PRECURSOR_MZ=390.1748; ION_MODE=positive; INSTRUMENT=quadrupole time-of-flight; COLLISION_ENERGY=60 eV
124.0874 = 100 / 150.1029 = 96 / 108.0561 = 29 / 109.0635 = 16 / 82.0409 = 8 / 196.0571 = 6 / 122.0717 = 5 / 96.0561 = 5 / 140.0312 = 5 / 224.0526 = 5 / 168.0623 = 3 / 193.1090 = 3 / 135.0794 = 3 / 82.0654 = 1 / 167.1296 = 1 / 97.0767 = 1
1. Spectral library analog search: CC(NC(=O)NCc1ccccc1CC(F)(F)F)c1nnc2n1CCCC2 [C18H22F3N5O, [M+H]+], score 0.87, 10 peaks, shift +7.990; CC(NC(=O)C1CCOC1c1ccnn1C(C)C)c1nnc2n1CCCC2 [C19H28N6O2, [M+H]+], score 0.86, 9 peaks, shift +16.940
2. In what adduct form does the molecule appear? [M+H]+
3. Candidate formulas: C14H27N7O2S2 (+1.9 ppm), C19H21F2N5O2 (+3.1 ppm), C14H24FN7O3S (+7.7 ppm), C12H26F2N5O5P (+9.2 ppm); 89 CHNOPSFCl formulas within 10 ppm
4. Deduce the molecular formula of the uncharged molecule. C19H21F2N5O2
5. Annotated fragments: 196.0571 C10H8F2NO+, 150.1029 C8H12N3+, 124.0874 C6H10N3+, 122.0717 C6H8N3+, 108.0561 C5H6N3+
6. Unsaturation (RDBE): 11
7. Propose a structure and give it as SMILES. c1(F)ccc(N2CCC(C(=O)NC(C)c3nnc4n3CCCC4)C2=O)cc1F
